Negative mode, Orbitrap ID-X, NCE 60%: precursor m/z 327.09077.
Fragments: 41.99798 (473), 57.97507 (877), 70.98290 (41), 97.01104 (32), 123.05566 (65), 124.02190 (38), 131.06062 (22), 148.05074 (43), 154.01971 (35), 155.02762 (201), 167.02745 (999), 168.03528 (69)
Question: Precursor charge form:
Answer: [M-H]-
Question: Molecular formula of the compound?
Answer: C16H16N4O2S
Question: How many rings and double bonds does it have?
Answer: 11
Question: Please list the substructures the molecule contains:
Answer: thioether, benzene ring, pyrimidine
Question: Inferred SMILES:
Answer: Cc1ccc(-c2noc(CSc3nc(=O)c(C)c(C)[nH]3)n2)cc1
